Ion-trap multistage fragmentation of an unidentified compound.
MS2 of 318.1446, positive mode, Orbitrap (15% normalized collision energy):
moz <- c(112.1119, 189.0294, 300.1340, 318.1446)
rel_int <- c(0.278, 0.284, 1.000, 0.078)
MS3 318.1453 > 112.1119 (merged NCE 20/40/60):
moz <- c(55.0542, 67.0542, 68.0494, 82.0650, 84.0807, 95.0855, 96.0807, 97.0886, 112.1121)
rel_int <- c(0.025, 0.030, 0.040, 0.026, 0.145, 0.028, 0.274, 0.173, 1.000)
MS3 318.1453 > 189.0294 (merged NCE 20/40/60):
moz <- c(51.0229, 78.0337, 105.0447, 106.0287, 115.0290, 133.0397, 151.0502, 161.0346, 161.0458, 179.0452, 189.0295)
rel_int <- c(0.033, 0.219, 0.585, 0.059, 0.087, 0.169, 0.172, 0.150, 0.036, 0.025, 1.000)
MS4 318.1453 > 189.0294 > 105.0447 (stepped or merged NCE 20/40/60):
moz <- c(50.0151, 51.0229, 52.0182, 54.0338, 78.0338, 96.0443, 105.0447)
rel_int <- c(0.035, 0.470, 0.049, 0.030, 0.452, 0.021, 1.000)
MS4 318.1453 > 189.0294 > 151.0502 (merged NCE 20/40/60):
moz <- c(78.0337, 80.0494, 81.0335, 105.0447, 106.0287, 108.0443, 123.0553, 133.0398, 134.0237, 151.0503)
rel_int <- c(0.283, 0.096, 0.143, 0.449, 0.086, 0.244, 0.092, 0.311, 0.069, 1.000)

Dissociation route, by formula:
C16H20N3O4+ -(C9H6N2O4)-> C7H14N+
C16H20N3O4+ -(C7H15NO)-> C9H5N2O3+
adduct	[M+H]+
formula	C16H19N3O4
smiles	CC(C)(O)C1CCCN1C(=O)c1ccc2[nH]c(=O)c(=O)[nH]c2c1
